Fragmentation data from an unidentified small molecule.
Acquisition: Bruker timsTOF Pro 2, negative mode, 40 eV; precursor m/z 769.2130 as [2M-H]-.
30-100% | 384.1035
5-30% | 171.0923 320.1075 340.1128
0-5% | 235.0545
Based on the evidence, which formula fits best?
C16H20FN3O5S
Which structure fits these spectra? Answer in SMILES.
CC(C)N1C(=O)NC2CN(S(=O)(=O)c3ccc(C(=O)O)cc3F)CCC21
Identify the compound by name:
4-{[(3aR,7aS)-2-oxo-1-(propan-2-yl)-octahydro-1H-imidazo[4,5-c]pyridin-5-yl]sulfonyl}-3-fluorobenzoic acid
